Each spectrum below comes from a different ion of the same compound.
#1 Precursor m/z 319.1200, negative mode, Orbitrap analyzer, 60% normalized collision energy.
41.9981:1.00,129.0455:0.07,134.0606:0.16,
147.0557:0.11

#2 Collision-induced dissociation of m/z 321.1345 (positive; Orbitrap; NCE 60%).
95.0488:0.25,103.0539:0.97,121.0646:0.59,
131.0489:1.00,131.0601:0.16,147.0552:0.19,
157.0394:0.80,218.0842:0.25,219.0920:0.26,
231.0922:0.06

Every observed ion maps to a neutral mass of 320.1273 from 319.1200 as [M-H]-, 320.1272 from 321.1345 as [M+H]+.
Q: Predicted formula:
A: C18H16N4O2
Q: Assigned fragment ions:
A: from the [M-H]- precursor, 134.0606 C8H8NO-, 129.0455 C8H5N2-, 41.9981 CNO-
Q: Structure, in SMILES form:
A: NC(=O)c1cccc(CCNC(=O)c2ccc3nccnc3c2)c1
